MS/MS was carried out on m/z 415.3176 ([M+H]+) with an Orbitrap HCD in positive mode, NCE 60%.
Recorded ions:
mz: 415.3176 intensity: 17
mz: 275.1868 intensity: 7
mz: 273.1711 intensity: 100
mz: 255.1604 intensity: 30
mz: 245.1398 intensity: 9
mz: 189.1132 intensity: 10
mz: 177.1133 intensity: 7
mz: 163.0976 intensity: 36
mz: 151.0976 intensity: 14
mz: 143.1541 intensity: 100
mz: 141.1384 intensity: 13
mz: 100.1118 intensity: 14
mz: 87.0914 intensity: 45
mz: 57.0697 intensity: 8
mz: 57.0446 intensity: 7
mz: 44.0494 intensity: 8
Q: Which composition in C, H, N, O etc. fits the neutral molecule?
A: C23H38N6O
Q: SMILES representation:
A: CC(C)CN1CCN(C(=O)CCC2CCN(c3cc(NC4CC4)ncn3)CC2)CC1
